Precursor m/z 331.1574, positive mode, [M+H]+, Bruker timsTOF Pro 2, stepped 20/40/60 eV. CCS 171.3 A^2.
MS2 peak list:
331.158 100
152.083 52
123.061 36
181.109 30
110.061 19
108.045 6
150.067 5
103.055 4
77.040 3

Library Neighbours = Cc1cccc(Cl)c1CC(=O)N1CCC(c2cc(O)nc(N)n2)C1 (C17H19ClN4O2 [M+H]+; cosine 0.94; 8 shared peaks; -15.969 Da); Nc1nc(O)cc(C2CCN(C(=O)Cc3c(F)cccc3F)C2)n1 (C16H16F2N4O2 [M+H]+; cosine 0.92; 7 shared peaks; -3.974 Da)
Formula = C17H19FN4O2
Smiles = Cc1ccc(F)c(CC(=O)N2CCC(c3cc(O)nc(N)n3)C2)c1
